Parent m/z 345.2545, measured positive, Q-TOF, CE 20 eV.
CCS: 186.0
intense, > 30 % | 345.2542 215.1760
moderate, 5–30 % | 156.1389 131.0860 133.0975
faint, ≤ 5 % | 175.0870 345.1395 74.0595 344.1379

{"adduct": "[M+H]+", "formula": "C21H32N2O2", "smiles": "CC1CCC(N(CCO)CC(=O)N(C)C2CCCc3ccccc32)C1"}
